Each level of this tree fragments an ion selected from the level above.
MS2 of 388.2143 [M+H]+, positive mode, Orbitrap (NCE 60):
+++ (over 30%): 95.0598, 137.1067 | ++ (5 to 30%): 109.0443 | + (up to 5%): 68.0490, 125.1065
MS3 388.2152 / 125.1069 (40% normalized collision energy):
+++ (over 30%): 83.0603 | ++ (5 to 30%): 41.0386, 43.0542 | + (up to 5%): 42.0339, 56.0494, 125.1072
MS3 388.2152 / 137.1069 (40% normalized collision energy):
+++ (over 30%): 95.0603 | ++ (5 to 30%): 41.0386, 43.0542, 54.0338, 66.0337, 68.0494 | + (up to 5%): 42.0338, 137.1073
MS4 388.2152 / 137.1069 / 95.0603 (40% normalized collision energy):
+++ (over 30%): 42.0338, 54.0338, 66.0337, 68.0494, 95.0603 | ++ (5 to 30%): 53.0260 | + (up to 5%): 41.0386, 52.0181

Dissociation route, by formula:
C20H27FN5O2+, minus C13H14FN3O2 gives C7H13N2+
C20H27FN5O2+, minus C12H14FN3O2 gives C8H13N2+, minus C3H6 gives C5H7N2+
formula	C20H26FN5O2
smiles	CCCn1cc(CNC(=O)CN2CCN(Cc3ccc(F)cc3)C2=O)c(C)n1
name	2-{3-[(4-FLUOROPHENYL)METHYL]-2-OXOIMIDAZOLIDIN-1-YL}-N-[(3-METHYL-1-PROPYL-1H-PYRAZOL-4-YL)METHYL]ACETAMIDE
